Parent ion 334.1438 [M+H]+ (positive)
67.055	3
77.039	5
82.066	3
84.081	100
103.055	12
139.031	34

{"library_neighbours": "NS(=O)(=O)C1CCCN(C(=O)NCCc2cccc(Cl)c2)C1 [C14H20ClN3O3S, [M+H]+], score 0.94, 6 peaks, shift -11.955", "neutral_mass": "333.1356", "formula": "C16H20ClN5O", "precursor_ion": "C16H21ClN5O+", "diagnostic_ions": "84.081 = tetrahydropyridinium (piperidine type); 77.039 = phenyl", "smiles": "Cc1ccc(Cl)cc1CNC(=O)N1CCCC(n2cncn2)C1", "name": "N-[(5-chloro-2-methylphenyl)methyl]-3-(1H-1,2,4-triazol-1-yl)piperidine-1-carboxamide", "instrument": "Bruker timsTOF Pro 2", "collision_energy": "60 eV", "ccs": "168.8"}
